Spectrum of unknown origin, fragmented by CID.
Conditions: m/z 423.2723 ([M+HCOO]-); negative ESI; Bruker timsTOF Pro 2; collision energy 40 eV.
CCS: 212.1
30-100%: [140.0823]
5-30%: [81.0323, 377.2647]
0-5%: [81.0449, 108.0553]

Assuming [M+HCOO]-, subtracting the adduct gives 423.2723 - 44.9982 = 378.2741 Da for the neutral.
Within 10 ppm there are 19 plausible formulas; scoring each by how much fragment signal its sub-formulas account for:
C19H34N6O2 -0.6 ppm, 100%
C17H33F3N6 +5.9 ppm, 100%
C22H38N2OS +9.5 ppm, 100%
Equal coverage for C19H34N6O2 and C17H33F3N6 in the MS/MS; the formula we report is C19H34N6O2 (-0.6 ppm, RDBE 6).
Fragment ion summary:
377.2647 C19H33N6O2-, loss of formic acid from the adduct (CH2O2)
140.0823 C6H10N3O-, loss of C14H25N3O3
81.0449 C4H5N2-, loss of C16H30N4O4
Explained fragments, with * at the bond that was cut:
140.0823 *Nc1cnn(CCOC)c1
81.0449 *Cn1cc(*)cn1
Formula C19H34N6O2 - structure COCCn1cc(NC(=O)NCC2(N3CCCCC3)CCN(C)CC2)cn1.
